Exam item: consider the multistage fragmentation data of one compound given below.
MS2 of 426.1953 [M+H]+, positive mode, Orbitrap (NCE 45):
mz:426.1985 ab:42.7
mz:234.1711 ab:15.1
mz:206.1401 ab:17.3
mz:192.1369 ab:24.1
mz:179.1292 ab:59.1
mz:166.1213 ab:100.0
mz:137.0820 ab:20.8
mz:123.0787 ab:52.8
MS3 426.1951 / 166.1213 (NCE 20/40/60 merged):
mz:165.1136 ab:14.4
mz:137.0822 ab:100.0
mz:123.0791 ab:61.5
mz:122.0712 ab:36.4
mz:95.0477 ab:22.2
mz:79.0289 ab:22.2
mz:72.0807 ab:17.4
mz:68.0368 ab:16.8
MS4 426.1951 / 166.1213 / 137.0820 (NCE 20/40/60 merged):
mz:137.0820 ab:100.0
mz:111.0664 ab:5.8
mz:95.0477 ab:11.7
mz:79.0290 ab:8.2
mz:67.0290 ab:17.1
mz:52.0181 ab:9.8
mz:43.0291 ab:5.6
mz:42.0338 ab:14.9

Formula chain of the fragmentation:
C22H28N5O2S+, minus C14H14NO2S gives C8H14N4+, minus C2H5 gives C6H9N4+
Formula	C22H27N5O2S
Smiles	CCN(CC)c1ccc(N2CCN(S(=O)(=O)c3ccc4ccccc4c3)CC2)nn1
